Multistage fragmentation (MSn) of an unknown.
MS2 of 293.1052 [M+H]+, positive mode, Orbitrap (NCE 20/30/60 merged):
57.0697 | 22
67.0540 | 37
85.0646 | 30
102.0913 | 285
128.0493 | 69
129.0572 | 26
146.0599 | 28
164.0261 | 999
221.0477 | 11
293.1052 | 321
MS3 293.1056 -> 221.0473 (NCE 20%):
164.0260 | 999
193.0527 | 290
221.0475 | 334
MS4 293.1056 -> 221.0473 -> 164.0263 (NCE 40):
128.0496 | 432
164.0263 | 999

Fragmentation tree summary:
C15H18ClN2O2+ -(C4H8O)-> C11H10ClN2O+ -(C2H3NO)-> C9H7ClN+
Which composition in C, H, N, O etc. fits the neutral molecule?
C15H17ClN2O2
Structural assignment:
c1c(Cl)ccc2c(CC(=O)NCC3CCOC3)c[nH]c12
Putative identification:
2-(6-chloro-1H-indol-3-yl)-N-[(oxolan-3-yl)methyl]acetamide
